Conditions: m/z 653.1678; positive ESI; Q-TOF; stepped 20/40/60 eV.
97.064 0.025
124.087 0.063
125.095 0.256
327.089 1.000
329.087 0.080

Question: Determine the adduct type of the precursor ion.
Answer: [2M+H]+
Question: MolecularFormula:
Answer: C14H13F3N4S
Question: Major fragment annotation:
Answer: 327.089 C14H14F3N4S+; 124.087 C6H10N3+
Question: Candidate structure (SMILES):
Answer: CCn1c(C)nnc1CSc1ccc(C#N)c(C(F)(F)F)c1
